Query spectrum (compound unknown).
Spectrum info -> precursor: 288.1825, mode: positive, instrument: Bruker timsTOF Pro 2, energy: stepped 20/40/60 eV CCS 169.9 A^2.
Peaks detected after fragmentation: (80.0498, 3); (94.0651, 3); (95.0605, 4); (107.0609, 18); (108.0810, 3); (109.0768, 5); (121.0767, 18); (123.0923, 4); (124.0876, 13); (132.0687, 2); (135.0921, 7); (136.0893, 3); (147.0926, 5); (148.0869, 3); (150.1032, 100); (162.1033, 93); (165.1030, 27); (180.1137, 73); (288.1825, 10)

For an [M+H]+ ion, the uncharged species has mass 288.1825 - 1.0073 = 287.1752 Da.
Mass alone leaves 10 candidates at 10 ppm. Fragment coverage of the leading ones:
C12H22FN5O2 -1.8 ppm, 74%
C15H21N5O +2.1 ppm, 100%
C13H26N3O2P -3.6 ppm, 74%
Fragment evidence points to C15H21N5O; deviation +2.1 ppm, 8 rings plus double bonds.
Fragments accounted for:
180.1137 C9H14N3O+, loss of C6H8N2
165.1030 C9H13N2O+, loss of C6H9N3
162.1033 C9H12N3+, loss of C6H10N2O
150.1032 C8H12N3+, loss of C7H10N2O
107.0609 C6H7N2+, loss of C9H15N3O
Pretty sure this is 4,6-dimethyl-N-[2-(1-methyl-1H-pyrazol-5-yl)oxan-4-yl]pyrimidin-2-amine, C15H21N5O, SMILES Cc1cc(C)nc(NC2CCOC(c3ccnn3C)C2)n1.
